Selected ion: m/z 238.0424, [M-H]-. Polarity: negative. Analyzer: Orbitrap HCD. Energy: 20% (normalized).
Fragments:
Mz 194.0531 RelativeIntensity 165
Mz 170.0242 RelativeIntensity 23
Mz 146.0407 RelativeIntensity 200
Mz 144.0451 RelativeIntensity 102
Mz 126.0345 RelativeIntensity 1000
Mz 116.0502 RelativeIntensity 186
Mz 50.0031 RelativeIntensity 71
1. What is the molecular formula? C10H7F2N3O2
2. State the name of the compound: 5-(difluoromethyl)-1-phenyl-1H-1,2,3-triazole-4-carboxylic acid
3. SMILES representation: O=C(O)c1nnn(-c2ccccc2)c1C(F)F
